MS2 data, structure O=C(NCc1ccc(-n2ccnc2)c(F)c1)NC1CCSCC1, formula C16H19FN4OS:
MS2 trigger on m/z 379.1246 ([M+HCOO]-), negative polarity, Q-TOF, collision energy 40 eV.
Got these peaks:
**30-100%** 161.052 / 116.054 / 216.058
**5-30%** 141.045 / 190.078
**0-5%** 188.061 / 96.045
